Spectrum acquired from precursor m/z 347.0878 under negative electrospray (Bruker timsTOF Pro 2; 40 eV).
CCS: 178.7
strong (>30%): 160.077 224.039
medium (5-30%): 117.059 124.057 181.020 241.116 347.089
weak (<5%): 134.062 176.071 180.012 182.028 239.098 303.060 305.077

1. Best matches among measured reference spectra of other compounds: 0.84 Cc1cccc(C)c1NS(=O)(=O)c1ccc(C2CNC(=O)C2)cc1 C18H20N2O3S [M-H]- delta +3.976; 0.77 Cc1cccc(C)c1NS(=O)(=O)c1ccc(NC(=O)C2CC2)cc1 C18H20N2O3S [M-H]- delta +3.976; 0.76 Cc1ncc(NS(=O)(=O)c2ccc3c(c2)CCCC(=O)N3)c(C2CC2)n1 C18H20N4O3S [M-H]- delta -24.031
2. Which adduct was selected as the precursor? [M-H]-
3. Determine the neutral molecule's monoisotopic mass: 348.0944
4. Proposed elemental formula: C17H17FN2O3S
5. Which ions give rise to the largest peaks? 224.039 C10H10NO3S-; 182.028 C8H8NO2S-; 160.077 C10H10NO-; 124.057 C7H7FN-; 117.059 C8H7N-
6. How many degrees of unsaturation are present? 10
7. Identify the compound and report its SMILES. CC(=O)N1CCc2ccc(S(=O)(=O)Nc3ccc(F)cc3C)cc21
